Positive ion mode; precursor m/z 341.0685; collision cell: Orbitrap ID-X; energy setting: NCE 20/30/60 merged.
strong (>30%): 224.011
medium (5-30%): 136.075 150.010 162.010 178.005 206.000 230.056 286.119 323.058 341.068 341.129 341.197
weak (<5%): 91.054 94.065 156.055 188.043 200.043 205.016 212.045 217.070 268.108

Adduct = [M+H]+
Neutral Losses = H2O (water) to 323.058
Formula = C18H13ClN2O3
Smiles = CC(=O)c1ccc(NC(=O)c2c[nH]c3ccc(Cl)cc3c2=O)cc1
Name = N-(4-acetylphenyl)-6-chloro-4-hydroxyquinoline-3-carboxamide
